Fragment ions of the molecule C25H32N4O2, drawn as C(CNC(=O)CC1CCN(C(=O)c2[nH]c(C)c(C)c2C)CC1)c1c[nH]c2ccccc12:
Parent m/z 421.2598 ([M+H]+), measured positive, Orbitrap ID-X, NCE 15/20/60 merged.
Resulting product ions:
286.1912:100[C17H24N3O+] 126.0909:62[C7H12NO+] 82.0647:26[C5H8N+] 144.0804:26[C10H10N+] 136.0753:9[C8H10NO+] 268.1805:7[C17H22N3+] 83.0487:4[C5H7O+] 421.2582:4[C25H33N4O2+]
